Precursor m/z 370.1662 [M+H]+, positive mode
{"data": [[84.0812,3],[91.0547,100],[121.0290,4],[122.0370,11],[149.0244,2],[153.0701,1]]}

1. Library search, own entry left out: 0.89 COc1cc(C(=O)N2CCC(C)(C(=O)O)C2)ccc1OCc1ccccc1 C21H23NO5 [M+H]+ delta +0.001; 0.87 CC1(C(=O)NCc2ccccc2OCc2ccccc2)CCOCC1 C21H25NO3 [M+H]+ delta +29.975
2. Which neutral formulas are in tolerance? C19H28FNOS2 (-1.9 ppm), C21H23NO5 (+3.5 ppm), C19H23N5OS (-9.2 ppm), C13H22F3N5O4 (-9.4 ppm), C10H24F4N5O3P (+9.8 ppm); 64 CHNOPSFCl formulas within 10 ppm
3. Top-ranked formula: C21H23NO5
4. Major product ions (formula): 122.0370 C7H6O2+; 121.0290 C7H5O2+; 91.0547 C7H7+
5. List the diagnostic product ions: 91.0547 = benzyl/tropylium, 84.0812 = tetrahydropyridinium (piperidine type)
6. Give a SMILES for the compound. O(C)c1cc(C(=O)N2CCCC(C(=O)O)C2)ccc1OCc1ccccc1
7. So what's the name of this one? 1-[4-(benzyloxy)-3-methoxybenzoyl]piperidine-3-carboxylic acid
8. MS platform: Bruker timsTOF Pro 2
9. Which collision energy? 60 eV
10. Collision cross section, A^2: 192.9
